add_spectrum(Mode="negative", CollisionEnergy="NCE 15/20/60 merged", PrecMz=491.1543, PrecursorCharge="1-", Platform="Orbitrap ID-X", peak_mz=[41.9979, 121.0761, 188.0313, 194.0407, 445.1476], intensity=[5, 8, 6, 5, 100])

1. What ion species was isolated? [M+HCOO]-
2. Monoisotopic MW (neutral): 446.1566
3. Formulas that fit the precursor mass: C11H28FN10O2PS2 (+0.3 ppm), C19H25ClF6N2O (+0.3 ppm), C22H21F3N4O3 (-1.1 ppm), C22H33Cl2O3P (+3.7 ppm); 121 CHNOPSFCl formulas within 5 ppm
4. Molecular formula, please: C22H21F3N4O3
5. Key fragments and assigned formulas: 445.1476 C22H20F3N4O3-, 41.9979 CNO-
6. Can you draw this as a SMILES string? O=C(NCc1ccco1)c1cc(C2CCN(C(=O)c3cccc(C(F)(F)F)c3)CC2)[nH]n1
